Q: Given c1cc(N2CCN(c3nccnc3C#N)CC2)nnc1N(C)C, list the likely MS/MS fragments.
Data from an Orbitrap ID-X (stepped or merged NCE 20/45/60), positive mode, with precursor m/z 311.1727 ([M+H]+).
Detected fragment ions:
311.173, 100 "C15H19N8+"
165.113, 19 "C8H13N4+"
147.066, 16 "C7H7N4+"
122.071, 13 "C6H8N3+"
188.093, 10 "C9H10N5+"
124.087, 9 "C6H10N3+"
137.082, 6 "C6H9N4+"
150.102, 5 "C8H12N3+"
44.049, 4 "C2H6N+"
149.082, 4 "C7H9N4+"
120.055, 3 "C6H6N3+"
79.029, 3 "C4H3N2+"
163.098, 3 "C8H11N4+"
162.077, 3 "C7H8N5+"
46.065, 3 "C2H8N+"
93.044, 2 "C5H5N2+"
83.060, 2 "C4H7N2+"
